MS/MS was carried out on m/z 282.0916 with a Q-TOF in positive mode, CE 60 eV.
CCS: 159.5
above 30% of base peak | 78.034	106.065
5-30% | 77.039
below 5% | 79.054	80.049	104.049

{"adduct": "[M+H]+", "neutral_mass": "281.0834", "formula": "C12H15N3O3S", "fragments": "106.065 C7H8N+, 80.049 C5H6N+, 78.034 C5H4N+, 77.039 C6H5+", "smiles": "Cc1noc(C)c1S(=O)(=O)NC(C)c1ccccn1"}
